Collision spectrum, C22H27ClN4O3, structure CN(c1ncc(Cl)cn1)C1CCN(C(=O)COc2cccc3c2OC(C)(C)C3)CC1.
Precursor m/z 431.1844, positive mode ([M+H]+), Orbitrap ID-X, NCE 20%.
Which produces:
227.1055 100
431.1835 96
288.1591 87
84.0805 62
413.1730 40
177.0907 14
246.1115 5
144.0319 4
